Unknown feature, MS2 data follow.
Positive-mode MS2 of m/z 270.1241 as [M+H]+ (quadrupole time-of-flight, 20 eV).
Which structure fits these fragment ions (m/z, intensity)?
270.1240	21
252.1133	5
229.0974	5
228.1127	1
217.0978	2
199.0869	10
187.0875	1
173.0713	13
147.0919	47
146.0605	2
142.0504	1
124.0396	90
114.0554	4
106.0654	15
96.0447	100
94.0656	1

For [M+H]+ the neutral molecule weighs 270.1241 - 1.0073 = 269.1168.
Only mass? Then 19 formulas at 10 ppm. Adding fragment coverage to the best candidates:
C15H15N3O2 +1.5 ppm, 100%
C12H16FN3O3 -2.8 ppm, 87%
C13H20NO3P -4.7 ppm, 71%
C14H20ClNO2 -5.3 ppm, 71%
The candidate C15H15N3O2 wins on explained fragment intensity; error +1.5 ppm, RDBE 10.
Assign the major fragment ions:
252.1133 C15H14N3O+, loss of water (H2O)
229.0974 C13H13N2O2+, loss of C2H3N
199.0869 C12H11N2O+, loss of C3H5NO
173.0713 C10H9N2O+, loss of C5H7NO
147.0919 C9H11N2+, loss of C6H5NO2
124.0396 C6H6NO2+, loss of C9H10N2
106.0654 C7H8N+, loss of C8H8N2O2
96.0447 C5H6NO+, loss of C10H10N2O
Fragment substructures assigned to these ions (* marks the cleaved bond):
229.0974 *CN(C(=O)Cc1cc(C)on1)c1ccccc1
173.0713 *C(=O)N(CCC#N)c1ccccc1
147.0919 *N(CCC#N)c1ccccc1
124.0396 *C(=O)Cc1cc(C)on1
Hit: N-(2-cyanoethyl)-2-(5-methyl-1,2-oxazol-3-yl)-N-phenylacetamide, C15H15N3O2, Cc1cc(CC(=O)N(CCC#N)c2ccccc2)no1
Similar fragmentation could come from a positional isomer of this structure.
